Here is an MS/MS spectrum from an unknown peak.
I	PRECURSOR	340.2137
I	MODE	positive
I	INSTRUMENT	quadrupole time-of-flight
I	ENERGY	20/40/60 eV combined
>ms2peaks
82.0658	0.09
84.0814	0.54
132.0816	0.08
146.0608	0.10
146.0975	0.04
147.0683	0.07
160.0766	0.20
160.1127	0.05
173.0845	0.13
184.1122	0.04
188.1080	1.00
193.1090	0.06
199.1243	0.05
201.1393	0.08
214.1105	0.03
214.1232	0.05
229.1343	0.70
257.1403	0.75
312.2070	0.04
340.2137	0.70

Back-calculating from [M+H]+, 340.2137 - 1.0073 yields a neutral mass of 339.2064 Da.
There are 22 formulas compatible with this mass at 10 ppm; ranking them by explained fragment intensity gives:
C19H25N5O +1.5 ppm, 100%
C11H27ClFN9 +0.7 ppm, 93%
C14H25F4N5 +5.4 ppm, 86%
Highest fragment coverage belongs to C19H25N5O, which deviates by +1.5 ppm and has RDBE 10.
Main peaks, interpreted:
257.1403 C14H17N4O+, loss of C5H9N
173.0845 C9H9N4+, loss of C10H17NO
160.0766 C10H10NO+, loss of C9H16N4
146.0608 C9H8NO+, loss of C10H18N4
84.0814 C5H10N+, loss of C14H16N4O; tetrahydropyridinium (piperidine type)
The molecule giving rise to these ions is Cc1ccc2c(c1)N(C(=O)c1nnn(C3CCNCC3)c1C)CCC2 (C19H25N5O).
